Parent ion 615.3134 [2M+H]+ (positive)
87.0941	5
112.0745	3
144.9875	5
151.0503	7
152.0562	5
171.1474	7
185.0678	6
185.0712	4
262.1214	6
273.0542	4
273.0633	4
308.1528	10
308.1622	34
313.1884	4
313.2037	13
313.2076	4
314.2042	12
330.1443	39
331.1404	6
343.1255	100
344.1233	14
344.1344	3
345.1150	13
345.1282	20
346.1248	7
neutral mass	307.1532
formula	C15H21N3O4
fragments	308.1622 C15H22N3O4+; 151.0503 C7H7N2O2+; 112.0745 C6H10NO+
rdbe	7
smiles	CCOC(=O)C1CCCN(C(=O)c2c(C)c(C)n[nH]c2=O)C1
instrument	Bruker timsTOF Pro 2
collision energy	20/40/60 eV combined
ccs	248.1
